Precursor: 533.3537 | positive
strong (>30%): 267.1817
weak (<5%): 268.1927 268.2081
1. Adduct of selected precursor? [2M+H]+
2. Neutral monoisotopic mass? 266.1743
3. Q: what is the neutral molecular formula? C13H22N4O2
4. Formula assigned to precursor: C26H45N8O4+
5. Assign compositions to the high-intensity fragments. 267.1817 C13H23N4O2+
6. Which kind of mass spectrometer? Bruker timsTOF Pro 2
7. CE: 20 eV
8. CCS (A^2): 276.1
